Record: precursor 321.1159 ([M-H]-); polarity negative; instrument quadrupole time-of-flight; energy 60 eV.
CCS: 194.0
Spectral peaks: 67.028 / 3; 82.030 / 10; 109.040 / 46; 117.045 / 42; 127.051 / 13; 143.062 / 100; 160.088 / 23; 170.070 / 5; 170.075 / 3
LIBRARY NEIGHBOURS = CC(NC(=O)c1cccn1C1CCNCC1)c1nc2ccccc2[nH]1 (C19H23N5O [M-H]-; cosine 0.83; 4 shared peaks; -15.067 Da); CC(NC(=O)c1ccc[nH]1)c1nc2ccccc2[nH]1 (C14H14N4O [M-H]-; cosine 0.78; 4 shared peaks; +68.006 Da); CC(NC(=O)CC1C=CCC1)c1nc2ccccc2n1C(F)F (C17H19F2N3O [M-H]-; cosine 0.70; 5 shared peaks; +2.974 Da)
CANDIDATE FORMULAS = C10H16F6N4O (+1.1 ppm), C15H16F2N4O2 (-3.0 ppm), C9H22Cl2F2N6 (-6.0 ppm), C12H20ClFN4O3 (+7.4 ppm), C10H16F2N6O4 (+9.5 ppm); 51 CHNOPSFCl formulas within 10 ppm
FORMULA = C15H16F2N4O2
PRECURSOR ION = C15H15F2N4O2-
GROUPS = amide; lactam; benzene ring; imidazole
SMILES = CC(NC(=O)C1CCC(=O)N1)c1nc2ccccc2n1C(F)F
NAME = (2R)-N-{1-[1-(difluoromethyl)-1H-1,3-benzodiazol-2-yl]ethyl}-5-oxopyrrolidine-2-carboxamide
